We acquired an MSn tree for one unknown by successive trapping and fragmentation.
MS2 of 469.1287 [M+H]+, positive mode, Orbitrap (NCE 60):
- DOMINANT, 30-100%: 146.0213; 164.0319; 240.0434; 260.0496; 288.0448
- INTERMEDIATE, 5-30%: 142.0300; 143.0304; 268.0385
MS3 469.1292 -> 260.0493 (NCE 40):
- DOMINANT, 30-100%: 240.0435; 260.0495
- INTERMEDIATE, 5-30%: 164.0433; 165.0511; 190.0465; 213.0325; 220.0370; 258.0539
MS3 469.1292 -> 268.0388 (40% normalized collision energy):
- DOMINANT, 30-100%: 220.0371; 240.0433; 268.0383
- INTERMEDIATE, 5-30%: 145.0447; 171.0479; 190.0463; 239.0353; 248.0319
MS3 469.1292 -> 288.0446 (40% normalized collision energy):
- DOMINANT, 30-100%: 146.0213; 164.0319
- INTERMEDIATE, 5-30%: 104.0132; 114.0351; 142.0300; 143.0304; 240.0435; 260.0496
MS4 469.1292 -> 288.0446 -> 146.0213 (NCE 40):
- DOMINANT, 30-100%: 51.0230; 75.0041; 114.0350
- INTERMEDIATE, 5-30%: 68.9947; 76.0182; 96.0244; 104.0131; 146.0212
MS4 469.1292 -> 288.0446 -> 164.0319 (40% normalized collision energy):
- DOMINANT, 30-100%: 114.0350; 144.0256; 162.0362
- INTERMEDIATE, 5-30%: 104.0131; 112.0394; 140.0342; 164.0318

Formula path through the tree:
C21H18F5N4O3+ -(C9H11N3O3)-> C12H7F5N+
State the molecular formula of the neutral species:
C21H17F5N4O3
What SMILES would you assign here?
c1nc(C(F)(F)F)ccc1Oc1c(F)cc(COc2cc3n(c(=O)n2)CCCN3C)cc1F
What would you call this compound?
Lp-PLA2-IN-1
